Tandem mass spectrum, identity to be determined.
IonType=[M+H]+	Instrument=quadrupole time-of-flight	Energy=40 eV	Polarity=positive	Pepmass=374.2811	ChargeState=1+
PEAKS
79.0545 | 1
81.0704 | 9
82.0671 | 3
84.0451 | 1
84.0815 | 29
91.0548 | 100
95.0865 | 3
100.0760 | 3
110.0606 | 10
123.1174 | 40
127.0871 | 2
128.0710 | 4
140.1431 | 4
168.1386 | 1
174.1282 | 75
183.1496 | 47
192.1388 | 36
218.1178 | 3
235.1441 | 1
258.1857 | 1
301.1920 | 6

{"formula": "C22H35N3O2", "smiles": "CC1(C)CC(NC(=O)N2CCC(OCc3ccccc3)CC2)CC(C)(C)N1"}
